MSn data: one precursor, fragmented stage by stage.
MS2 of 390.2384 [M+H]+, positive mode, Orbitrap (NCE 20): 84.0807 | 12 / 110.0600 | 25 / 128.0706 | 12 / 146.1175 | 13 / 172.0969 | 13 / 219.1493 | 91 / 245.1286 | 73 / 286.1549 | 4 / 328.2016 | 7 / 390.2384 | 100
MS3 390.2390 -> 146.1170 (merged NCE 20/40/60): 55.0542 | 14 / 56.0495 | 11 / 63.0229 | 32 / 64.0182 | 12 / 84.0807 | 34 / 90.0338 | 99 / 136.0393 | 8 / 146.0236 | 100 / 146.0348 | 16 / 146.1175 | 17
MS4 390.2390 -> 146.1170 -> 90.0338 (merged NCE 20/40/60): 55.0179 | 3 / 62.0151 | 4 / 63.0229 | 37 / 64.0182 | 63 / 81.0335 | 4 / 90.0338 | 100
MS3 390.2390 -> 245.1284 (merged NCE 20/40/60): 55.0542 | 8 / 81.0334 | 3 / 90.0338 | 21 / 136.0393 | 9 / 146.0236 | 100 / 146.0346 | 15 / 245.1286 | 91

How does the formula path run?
C21H32N3O4+ -(C14H16N2O2)-> C7H16NO2+ -(CH12O2)-> C6H4N+
C21H32N3O4+ -(C7H15NO2)-> C14H17N2O2+
Based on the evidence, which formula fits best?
C21H31N3O4
Tentative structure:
O=C(Nc1ccc(C(=O)N2CCCCCC2)cc1)N1CCC(OCCO)CC1
